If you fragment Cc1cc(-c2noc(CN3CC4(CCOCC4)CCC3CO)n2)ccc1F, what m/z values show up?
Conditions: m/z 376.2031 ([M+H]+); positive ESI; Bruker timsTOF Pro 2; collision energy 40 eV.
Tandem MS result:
strong (>30%): 198.150
medium (5-30%): 88.076
weak (<5%): 109.066 153.092
